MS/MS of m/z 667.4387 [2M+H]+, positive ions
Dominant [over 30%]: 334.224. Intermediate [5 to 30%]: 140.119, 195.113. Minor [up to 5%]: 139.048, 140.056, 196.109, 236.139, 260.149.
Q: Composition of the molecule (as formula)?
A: C17H27N5O2
Q: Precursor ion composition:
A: C34H55N10O4+
Q: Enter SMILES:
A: CC(C)(C)c1cc(NC(=O)CCCc2nc(C(C)(C)C)no2)[nH]n1
Q: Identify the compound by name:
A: 4-(3-tert-butyl-1,2,4-oxadiazol-5-yl)-N-(3-tert-butyl-1H-pyrazol-5-yl)butanamide
Q: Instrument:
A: Bruker timsTOF Pro 2
Q: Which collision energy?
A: 20/40/60 eV combined
Q: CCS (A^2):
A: 262.1
